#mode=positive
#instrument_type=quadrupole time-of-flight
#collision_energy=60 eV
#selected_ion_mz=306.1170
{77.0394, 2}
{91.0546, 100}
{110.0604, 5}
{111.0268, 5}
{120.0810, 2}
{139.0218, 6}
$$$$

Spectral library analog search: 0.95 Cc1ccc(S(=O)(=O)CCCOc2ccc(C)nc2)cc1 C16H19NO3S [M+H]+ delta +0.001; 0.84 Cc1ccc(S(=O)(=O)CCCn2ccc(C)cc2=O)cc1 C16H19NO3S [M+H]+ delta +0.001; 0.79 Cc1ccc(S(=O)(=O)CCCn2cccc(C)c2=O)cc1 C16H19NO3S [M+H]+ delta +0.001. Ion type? [M+H]+. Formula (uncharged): C16H19NO3S. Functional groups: sulfone; benzene ring; pyridine. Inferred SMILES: Cc1cccc(S(=O)(=O)CCCOc2cccnc2C)c1.
